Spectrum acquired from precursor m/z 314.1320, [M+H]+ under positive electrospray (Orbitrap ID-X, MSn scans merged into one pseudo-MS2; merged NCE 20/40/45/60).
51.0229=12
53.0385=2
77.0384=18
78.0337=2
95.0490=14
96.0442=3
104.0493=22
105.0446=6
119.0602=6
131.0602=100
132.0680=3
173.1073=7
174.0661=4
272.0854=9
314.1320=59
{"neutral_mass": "313.1249", "formula": "C17H19N3OS", "fragments": "272.0854 C14H14N3OS+, 174.0661 C9H8N3O+, 173.1073 C11H13N2+, 131.0602 C8H7N2+, 119.0602 C7H7N2+, 77.0384 C6H5+", "name": "N-{[1-(PROPAN-2-YL)-1H-1,3-BENZODIAZOL-5-YL]METHYL}-2-(THIOPHEN-3-YL)ACETAMIDE", "smiles": "CC(C)n1cnc2cc(CNC(=O)Cc3ccsc3)ccc21"}
